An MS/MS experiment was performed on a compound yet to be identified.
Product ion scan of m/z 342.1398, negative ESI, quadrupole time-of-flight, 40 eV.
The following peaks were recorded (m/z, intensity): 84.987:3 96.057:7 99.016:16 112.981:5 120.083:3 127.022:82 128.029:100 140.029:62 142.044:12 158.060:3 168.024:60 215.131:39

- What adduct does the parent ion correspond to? [M-H]-
- Theoretical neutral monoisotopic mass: 343.1467
- Interpret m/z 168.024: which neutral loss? C11H14N2
- Provide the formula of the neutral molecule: C17H21N5OS
- Anyone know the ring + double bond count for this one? 10
- Functional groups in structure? amide, nitrile, thioether, benzene ring
- Structure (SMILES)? CCc1nnc(SCC(=O)N(CCC#N)c2ccc(C)c(C)c2)[nH]1
